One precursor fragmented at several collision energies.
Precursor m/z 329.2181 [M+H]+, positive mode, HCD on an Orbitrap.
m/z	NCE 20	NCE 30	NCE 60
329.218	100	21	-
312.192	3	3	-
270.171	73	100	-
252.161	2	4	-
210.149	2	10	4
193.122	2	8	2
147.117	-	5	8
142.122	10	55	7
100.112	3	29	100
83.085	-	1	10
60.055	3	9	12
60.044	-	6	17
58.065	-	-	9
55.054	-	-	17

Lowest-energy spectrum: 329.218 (C15H29N4O4+) on top. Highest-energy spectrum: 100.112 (C6H14N+) on top.
Top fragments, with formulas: 270.171 C14H24NO4+; 142.122 C8H16NO+; 100.112 C6H14N+; 83.085 C6H11+; 60.055 CH6N3+; 60.044 C2H6NO+; 55.054 C4H7+. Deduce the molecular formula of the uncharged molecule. C15H28N4O4. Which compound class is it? Carboxylic acids and derivatives / Amino acids, peptides, and analogues. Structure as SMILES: CC(=O)NC(C(CC)CC)C1C(N=C(N)N)CC(C(=O)O)C1O. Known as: Peramivir.
